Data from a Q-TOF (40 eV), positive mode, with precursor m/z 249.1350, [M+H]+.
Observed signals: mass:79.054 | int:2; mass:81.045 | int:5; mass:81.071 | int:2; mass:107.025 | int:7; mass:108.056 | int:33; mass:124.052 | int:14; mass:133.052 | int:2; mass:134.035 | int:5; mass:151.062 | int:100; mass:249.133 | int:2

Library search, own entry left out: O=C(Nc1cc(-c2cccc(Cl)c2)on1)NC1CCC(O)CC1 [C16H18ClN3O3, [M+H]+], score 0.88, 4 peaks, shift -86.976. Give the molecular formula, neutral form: C12H16N4O2. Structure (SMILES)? Cn1ncc2c(=O)n(CC3(O)CCCC3)cnc21.
